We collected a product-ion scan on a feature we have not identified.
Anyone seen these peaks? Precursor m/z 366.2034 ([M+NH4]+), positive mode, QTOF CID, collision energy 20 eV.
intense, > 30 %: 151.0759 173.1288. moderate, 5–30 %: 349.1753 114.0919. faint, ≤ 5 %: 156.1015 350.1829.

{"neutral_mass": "348.1699", "precursor_ion": "C19H24N7O+", "fragments": "151.0759 C7H9N3O+, 114.0919 C6H12NO+", "formula": "C19H20N6O", "smiles": "O=C(NC1CCN(c2ncccn2)CC1)c1cnn(-c2ccccc2)c1"}
